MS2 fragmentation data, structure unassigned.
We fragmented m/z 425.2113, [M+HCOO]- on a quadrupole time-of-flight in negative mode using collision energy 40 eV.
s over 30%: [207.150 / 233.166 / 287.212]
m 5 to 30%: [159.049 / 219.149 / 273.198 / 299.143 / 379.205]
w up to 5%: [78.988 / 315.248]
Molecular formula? C20H32N2O3S. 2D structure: O=C(CN1CCS(=O)(=O)CC1C1CCC1)NC1C2CC3CC(C2)CC1C3.
